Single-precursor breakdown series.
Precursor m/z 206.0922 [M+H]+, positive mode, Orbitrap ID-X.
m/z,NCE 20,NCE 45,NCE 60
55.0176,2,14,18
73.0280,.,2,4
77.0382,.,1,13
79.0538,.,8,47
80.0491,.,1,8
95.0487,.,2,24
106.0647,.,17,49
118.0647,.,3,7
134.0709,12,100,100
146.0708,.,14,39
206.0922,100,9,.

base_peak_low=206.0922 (C10H12N3O2+); base_peak_high=134.0709 (C7H8N3+)
fragments: 146.0708 C8H8N3+; 134.0709 C7H8N3+; 55.0176 C3H3O+
formula: C10H11N3O2
smiles: Cc1cnc2nn(CCC(=O)O)cc2c1
